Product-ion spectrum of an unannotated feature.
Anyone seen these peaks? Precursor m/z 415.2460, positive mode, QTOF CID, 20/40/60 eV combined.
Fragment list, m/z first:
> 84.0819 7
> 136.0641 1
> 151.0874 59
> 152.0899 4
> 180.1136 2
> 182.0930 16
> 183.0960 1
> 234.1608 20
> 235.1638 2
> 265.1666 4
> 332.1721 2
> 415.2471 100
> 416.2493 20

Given [M+H]+, one obtains M = 415.2460 - 1.0073 = 414.2387 Da.
Candidate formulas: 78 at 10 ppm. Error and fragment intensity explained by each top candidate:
C18H31FN6O4 -0.9 ppm, 85%
C21H30N6O3 +1.9 ppm, 85%
C18H37ClF2N4S -2.0 ppm, 86%
C19H32F2N6S +2.4 ppm, 86%
C15H31N10O2P +4.4 ppm, 86%
Tie-break: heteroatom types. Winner C21H30N6O3 (+1.9 ppm, RDBE 10); runner-up C19H32F2N6S needs more element kinds.
Fragments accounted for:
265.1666 C13H21N4O2+, loss of C8H10N2O
234.1608 C13H20N3O+, loss of C8H11N3O2
182.0930 C8H12N3O2+, loss of C13H19N3O
151.0874 C8H11N2O+, loss of C13H20N4O2
84.0819 C5H10N+, loss of C16H21N5O3; tetrahydropyridinium (piperidine type)
Which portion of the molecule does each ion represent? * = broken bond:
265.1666 *N1CCCC(n2ncc(N3CCC(O)C3)cc2=O)C1
234.1608 *C1CCCN(C(=O)c2cc(C(C)(C)C)n[nH]2)C1
182.0930 *n1ncc(N2CCC(O)C2)cc1=O
151.0874 *C(=O)c1cc(C(C)(C)C)n[nH]1
These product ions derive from CC(C)(C)c1cc(C(=O)N2CCCC(n3ncc(N4CCC(O)C4)cc3=O)C2)[nH]n1, molecular formula C21H30N6O3.
